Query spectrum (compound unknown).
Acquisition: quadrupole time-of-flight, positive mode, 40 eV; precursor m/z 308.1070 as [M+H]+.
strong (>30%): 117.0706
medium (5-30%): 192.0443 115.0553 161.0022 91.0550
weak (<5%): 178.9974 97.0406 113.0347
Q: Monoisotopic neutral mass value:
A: 307.0991
Q: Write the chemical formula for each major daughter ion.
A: 161.0022 C4H5N2O3S+, 117.0706 C9H9+, 115.0553 C9H7+
Q: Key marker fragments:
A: 91.0550 = benzyl/tropylium
Q: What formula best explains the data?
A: C14H17N3O3S
Q: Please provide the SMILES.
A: Cc1onc(N)c1S(=O)(=O)N(C)C1CCc2ccccc21
